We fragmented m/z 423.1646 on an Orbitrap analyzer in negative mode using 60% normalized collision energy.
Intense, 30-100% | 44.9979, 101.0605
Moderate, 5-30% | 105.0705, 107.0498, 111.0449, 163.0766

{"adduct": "[M+HCOO]-", "neutral_mass": "378.1679", "formula": "C20H26O7", "precursor_ion": "C21H27O9-", "fragments": "107.0498 C7H7O-; 101.0605 C5H9O2-; 44.9979 CHO2-", "np_class": "Terpenoids; Sesquiterpenoids; Germacrane sesquiterpenoids", "smiles": "C=C1C(=O)OC2C1CC(=O)C(C)C(O)(C(=O)C=CC)C2OC(=O)C(C)CC", "reported_from": "Ratibida columnifera"}
